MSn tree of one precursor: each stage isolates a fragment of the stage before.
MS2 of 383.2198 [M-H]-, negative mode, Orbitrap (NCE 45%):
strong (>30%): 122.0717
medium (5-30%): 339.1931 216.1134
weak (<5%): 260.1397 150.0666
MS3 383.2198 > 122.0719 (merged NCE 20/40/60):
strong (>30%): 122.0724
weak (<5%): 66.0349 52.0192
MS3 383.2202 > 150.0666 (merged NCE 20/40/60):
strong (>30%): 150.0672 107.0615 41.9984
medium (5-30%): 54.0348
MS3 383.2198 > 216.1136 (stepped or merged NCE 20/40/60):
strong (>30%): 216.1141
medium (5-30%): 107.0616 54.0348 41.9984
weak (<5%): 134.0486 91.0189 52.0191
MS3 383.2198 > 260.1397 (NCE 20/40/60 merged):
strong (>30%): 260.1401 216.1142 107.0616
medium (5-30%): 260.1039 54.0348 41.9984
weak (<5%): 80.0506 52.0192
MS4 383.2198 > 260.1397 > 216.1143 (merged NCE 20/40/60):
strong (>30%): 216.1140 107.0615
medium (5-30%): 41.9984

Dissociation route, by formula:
C20H27N6O2- -(C14H19N3O2)-> C6H8N3-
C20H27N6O2- -(C13H19N3O)-> C7H8N3O-
C20H27N6O2- -(C8H13N3O)-> C12H14N3O-
C20H27N6O2- -(C6H9N3)-> C14H18N3O2- -(C2H4O)-> C12H14N3O-
formula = C20H28N6O2
smiles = CC1Cc2c(C(=O)N3CCC(n4nnc5c4CCCC5)CC3)n[nH]c2C(C)O1
